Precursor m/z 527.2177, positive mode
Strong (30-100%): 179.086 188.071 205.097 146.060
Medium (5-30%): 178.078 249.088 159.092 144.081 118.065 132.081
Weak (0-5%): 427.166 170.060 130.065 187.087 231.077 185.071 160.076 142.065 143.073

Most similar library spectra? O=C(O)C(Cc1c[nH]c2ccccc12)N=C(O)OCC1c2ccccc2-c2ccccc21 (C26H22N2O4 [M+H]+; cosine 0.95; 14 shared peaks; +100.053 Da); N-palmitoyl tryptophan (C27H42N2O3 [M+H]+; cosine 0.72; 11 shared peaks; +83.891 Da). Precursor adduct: [M+H]+. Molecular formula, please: C31H30N2O6. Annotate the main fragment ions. 205.097 C11H13N2O2+, 188.071 C11H10NO2+, 179.086 C14H11+, 178.078 C14H10+, 146.060 C9H8NO+. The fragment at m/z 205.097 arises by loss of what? C20H18O4. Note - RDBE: 18. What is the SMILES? CC(C)(C)OC(=O)n1cc(CC(NC(=O)OCC2c3ccccc3-c3ccccc32)C(=O)O)c2ccccc21. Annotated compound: Fmoc-D-Trp(Boc)-OH. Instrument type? Orbitrap ID-X. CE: stepped or merged NCE 15/20/60.
